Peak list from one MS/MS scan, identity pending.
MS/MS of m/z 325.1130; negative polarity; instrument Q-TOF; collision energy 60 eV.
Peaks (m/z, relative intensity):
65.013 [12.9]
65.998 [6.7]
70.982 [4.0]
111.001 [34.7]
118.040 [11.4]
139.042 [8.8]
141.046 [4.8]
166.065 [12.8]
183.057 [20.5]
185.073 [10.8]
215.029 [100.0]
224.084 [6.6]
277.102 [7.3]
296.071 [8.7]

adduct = [M-H]-
formula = C17H18N4OS
smiles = C(C)n1ccnc1CSc1nc(=O)c(C)c(-c2ccccc2)[nH]1
name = 2-{[(1-ethyl-1H-imidazol-2-yl)methyl]sulfanyl}-5-methyl-6-phenyl-1,4-dihydropyrimidin-4-one
